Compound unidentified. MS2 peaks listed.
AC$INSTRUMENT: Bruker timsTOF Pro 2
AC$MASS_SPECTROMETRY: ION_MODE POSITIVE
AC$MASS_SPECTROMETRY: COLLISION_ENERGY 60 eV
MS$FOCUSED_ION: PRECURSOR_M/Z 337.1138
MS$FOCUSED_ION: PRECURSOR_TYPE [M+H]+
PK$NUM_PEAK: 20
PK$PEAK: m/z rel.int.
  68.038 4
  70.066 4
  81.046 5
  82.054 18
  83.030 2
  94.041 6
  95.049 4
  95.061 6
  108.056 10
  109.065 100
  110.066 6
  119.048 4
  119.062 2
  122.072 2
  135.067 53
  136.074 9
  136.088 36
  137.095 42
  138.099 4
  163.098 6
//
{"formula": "C15H17FN4O2S", "groups": "sulfonamide, benzene ring, pyrrolidine, aryl fluoride", "smiles": "Cc1cccc(F)c1S(=O)(=O)Nc1cncc(N2CCCC2)n1"}
